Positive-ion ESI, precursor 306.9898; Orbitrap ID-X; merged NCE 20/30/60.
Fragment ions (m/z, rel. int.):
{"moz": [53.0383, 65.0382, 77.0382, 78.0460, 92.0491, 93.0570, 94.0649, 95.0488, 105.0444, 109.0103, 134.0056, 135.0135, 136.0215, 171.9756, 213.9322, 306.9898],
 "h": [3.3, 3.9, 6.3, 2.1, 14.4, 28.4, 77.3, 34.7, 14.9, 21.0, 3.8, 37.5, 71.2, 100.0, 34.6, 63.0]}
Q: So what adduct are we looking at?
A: [M+H]+
Q: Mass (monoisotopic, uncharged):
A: 305.9826
Q: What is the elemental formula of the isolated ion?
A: C13H12BrN2S+
Q: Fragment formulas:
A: 213.9322 C7H5BrNS+; 171.9756 C6H7BrN+; 136.0215 C7H6NS+; 135.0135 C7H5NS+; 94.0649 C6H8N+
Q: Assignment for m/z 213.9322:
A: C7H5BrNS+
Q: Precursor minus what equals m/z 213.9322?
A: C6H7N
Q: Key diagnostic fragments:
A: 77.0382 = phenyl
Q: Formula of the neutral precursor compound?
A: C13H11BrN2S
Q: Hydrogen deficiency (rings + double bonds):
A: 9
Q: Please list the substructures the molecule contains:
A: aniline nitrogen; benzene ring; aryl bromide
Q: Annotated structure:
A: S=C(Nc1ccccc1)Nc1ccccc1Br
